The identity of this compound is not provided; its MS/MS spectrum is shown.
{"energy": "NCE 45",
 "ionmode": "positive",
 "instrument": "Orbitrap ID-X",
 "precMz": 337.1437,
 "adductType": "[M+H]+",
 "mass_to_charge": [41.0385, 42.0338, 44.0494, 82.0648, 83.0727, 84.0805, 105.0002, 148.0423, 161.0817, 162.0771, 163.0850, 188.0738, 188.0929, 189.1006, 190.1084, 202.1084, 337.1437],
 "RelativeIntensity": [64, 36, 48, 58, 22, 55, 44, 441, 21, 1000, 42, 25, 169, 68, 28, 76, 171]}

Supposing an [M+H]+ ion, M works out to 337.1437 - 1.0073 = 336.1364 Da.
Mass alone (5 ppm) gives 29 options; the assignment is C14H20N6O2S, error -1.3 ppm, RDBE 8.
Formulas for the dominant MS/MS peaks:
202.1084 C10H12N5+, loss of C4H9NO2S
189.1006 C9H11N5+, loss of C5H10NO2S
188.0929 C9H10N5+, loss of C5H11NO2S
162.0771 C7H8N5+, loss of C7H13NO2S
148.0423 C5H10NO2S+, loss of C9H11N5
82.0648 C5H8N+, loss of C9H13N5O2S
41.0385 C3H5+, loss of C11H16N6O2S
Fragment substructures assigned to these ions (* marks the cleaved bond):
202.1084 *CC1CN(c2cc(C)nc3ncnn23)C1
189.1006 *C1CN(c2cc(C)nc3ncnn23)C1
188.0929 *C1CN(c2cc(C)nc3ncnn23)C1
148.0423 *CN(C)S(=O)(=O)C1CC1
The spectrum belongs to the C14H20N6O2S compound Cc1cc(N2CC(CN(C)S(=O)(=O)C3CC3)C2)n2ncnc2n1.
